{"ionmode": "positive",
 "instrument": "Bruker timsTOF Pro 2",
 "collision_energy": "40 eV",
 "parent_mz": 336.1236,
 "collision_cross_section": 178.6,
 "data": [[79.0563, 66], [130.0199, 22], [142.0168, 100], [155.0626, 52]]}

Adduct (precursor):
[M+H]+
Formula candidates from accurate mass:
C15H18ClN5O2 (+4.2 ppm), C10H15F6N5O (-5.2 ppm), C10H19Cl2N9 (+6.8 ppm), C11H16F3N7S (+6.9 ppm); 66 CHNOPSFCl formulas within 10 ppm
Suggest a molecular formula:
C15H18ClN5O2
Calc. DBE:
9
Candidate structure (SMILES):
OC1CC(c2nc(C3CC3)no2)CC1CNc1ncc(Cl)cn1
